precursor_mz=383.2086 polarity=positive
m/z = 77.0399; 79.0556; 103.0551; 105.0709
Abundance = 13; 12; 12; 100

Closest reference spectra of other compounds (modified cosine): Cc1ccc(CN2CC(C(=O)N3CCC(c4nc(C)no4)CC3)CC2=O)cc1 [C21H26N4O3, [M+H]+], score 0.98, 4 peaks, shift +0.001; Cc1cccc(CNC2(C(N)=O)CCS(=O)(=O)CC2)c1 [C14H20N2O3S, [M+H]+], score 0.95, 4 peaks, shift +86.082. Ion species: [M+H]+. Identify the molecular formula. C21H26N4O3. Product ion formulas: 105.0709 C8H9+; 103.0551 C8H7+; 79.0556 C6H7+; 77.0399 C6H5+. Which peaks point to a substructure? 77.0399 = phenyl. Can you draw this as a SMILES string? Cc1ccccc1CN1CCOC(c2noc(C(C)c3c(C)noc3C)n2)C1. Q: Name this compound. 2-{5-[1-(3,5-dimethyl-1,2-oxazol-4-yl)ethyl]-1,2,4-oxadiazol-3-yl}-4-[(2-methylphenyl)methyl]morpholine. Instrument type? Bruker timsTOF Pro 2. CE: 60 eV. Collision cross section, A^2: 200.0.
